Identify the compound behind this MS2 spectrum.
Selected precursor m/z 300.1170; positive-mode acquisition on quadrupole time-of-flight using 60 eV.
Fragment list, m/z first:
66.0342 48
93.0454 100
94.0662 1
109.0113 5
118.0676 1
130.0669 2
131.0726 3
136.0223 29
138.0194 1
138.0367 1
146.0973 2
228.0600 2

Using [M+H]+, the arithmetic 300.1170 - 1.0073 gives 299.1097 Da for M.
Elemental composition C16H17N3OS (+1.6 ppm, RDBE 10), picked from 33 formulas within 10 ppm.
The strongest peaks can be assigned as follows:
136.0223 C7H6NS+, loss of C9H12N2O
109.0113 C6H5S+, loss of C10H13N3O
93.0454 C5H5N2+, loss of C11H13NOS
Interpreted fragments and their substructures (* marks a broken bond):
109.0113 *Sc1ccccc1*
93.0454 *c1cnc(C)cn1
Output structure Cc1cnc(C(=O)N2CCC(C)Sc3ccccc32)cn1, formula C16H17N3OS.
